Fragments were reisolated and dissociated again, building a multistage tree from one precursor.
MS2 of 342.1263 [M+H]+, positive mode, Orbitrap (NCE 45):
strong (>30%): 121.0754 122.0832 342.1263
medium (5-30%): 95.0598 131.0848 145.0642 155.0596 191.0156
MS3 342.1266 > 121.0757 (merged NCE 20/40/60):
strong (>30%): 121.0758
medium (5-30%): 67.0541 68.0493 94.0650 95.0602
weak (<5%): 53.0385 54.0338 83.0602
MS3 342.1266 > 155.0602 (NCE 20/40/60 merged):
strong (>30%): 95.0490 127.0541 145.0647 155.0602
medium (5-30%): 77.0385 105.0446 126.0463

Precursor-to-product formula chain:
C18H20N3O2S+ -(C11H11NO2S)-> C7H9N2+
Q: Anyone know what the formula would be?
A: C18H19N3O2S
Q: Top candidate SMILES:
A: Cc1cnn(CC2CN(S(=O)(=O)c3cccc4ccccc34)C2)c1
